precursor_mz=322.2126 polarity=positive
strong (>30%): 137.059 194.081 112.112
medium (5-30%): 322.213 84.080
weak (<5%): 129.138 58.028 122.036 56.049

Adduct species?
[M+H]+
Which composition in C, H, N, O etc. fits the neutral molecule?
C17H27N3O3
Which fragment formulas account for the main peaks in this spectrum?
194.081 C10H12NO3+; 137.059 C8H9O2+; 112.112 C7H14N+; 84.080 C5H10N+
Anyone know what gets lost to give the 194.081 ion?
C7H16N2
Canonical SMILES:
C(NCC1CCCN1CC)c1ccc(OCC(N)=O)c(OC)c1
Instrument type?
Orbitrap ID-X
CE:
merged NCE 20/30/60
